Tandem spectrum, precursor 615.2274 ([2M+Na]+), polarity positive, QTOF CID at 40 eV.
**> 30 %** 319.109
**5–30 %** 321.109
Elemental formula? C14H20N2O3S.
